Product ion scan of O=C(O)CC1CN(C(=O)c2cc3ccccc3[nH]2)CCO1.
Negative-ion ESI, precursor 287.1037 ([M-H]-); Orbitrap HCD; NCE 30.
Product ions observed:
strong (>30%): 160.040 116.050
medium (5-30%): 243.114 227.082 225.103 199.087 59.013
weak (<5%): 287.102 203.082 185.071 183.092 156.081 142.066 86.024 41.998
